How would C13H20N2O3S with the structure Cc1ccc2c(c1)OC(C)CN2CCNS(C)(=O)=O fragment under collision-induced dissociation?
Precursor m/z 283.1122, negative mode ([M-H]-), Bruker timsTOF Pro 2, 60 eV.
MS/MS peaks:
above 30% of base peak: m/z 78.974 [HNO2S-], 93.997 [CH4NO2S-]
5-30%: m/z 63.963 [O2S-], 121.053 [C7H7NO-]
below 5%: m/z 107.051 [C7H7O-], 132.045 [C8H6NO-]
CCS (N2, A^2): 168.5
